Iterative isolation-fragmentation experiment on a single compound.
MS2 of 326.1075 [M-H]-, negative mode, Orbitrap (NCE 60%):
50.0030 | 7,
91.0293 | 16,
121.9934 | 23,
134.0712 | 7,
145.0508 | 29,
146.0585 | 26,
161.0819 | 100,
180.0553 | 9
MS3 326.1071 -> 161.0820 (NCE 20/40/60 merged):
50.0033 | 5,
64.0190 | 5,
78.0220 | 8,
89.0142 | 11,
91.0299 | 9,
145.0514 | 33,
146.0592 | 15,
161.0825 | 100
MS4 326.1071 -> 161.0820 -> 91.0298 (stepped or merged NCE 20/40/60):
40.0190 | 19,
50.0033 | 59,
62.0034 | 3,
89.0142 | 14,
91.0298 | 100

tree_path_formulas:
C16H16N5OS- -(C8H7NOS)-> C8H9N4-
1. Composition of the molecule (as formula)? C16H17N5OS
2. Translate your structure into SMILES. CC(C)c1nnc2ccc(SCC(=O)Nc3ccccc3)nn12
